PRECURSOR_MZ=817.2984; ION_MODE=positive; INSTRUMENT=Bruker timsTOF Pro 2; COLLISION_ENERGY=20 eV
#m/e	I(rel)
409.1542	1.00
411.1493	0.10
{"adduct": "[2M+H]+", "neutral_mass": "408.1467", "formula": "C18H24N4O5S"}
